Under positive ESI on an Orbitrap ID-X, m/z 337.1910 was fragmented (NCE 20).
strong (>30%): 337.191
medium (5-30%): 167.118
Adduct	[M+H]+
Candidate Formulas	C21H24N2O2 (-0.2 ppm), C13H25F5N2O2 (+0.3 ppm), C18H28ClF3 (+1.7 ppm), C13H28N4O4S (+1.8 ppm), C8H23F3N8O3 (-2.4 ppm); 15 CHNOPSFCl formulas within 5 ppm
Formula	C21H24N2O2
Fragments	167.118 C9H15N2O+
Name	3-(4-phenylphenoxy)-1-(3,4,5-trimethylpyrazolyl)propan-2-ol
Smiles	Cc1nn(CC(O)COc2ccc(-c3ccccc3)cc2)c(C)c1C
